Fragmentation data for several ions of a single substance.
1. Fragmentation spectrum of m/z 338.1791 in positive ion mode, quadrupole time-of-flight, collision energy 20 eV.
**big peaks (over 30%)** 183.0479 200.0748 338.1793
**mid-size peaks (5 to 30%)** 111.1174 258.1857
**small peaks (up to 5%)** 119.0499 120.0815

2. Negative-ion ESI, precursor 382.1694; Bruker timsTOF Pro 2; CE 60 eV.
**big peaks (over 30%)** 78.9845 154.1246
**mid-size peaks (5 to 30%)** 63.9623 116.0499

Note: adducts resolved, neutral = 337.1718 from 338.1791 as [M+H]+, 337.1712 from 382.1694 as [M+HCOO]-.
- Empirical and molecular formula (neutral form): C18H27NO3S
- What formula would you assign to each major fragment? from the [M+HCOO]- precursor, 154.1246 C9H16NO-; 116.0499 C8H6N-; 78.9845 CH3O2S-; 63.9623 O2S-
- Canonical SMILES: CCC1CCC(C(=O)NCc2ccccc2CS(C)(=O)=O)CC1
- Identity: (1s,4r)-4-ethyl-N-{[2-(methanesulfonylmethyl)phenyl]methyl}cyclohexane-1-carboxamide
